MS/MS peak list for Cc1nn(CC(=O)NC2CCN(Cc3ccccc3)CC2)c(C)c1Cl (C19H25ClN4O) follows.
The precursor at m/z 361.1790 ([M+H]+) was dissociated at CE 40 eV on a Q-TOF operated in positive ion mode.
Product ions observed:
(82.066,0.024) (91.055,1.000) (143.037,0.051) (174.128,0.157)
CCS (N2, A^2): 191.2
